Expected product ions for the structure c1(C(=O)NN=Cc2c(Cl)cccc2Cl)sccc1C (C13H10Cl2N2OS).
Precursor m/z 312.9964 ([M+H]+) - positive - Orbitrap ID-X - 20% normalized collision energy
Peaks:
strong (>30%): 99.0260 125.0053 171.9713 312.9960
medium (5-30%): 124.0213 214.9771
weak (<5%): 294.9854
